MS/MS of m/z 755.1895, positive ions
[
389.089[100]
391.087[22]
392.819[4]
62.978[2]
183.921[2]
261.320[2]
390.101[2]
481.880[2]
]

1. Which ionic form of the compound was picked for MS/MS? [2M+Na]+
2. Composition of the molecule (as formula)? C17H20Cl2N4O
3. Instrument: Bruker timsTOF Pro 2
4. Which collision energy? 20 eV
5. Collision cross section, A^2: 265.1
